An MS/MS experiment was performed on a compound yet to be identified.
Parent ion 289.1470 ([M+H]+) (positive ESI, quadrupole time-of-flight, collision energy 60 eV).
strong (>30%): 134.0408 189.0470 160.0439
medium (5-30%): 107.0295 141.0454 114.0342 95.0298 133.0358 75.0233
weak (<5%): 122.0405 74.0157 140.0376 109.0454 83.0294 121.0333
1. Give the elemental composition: C15H17FN4O
2. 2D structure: CN(C(=O)c1ccn(-c2ccccc2F)n1)C1CCNC1
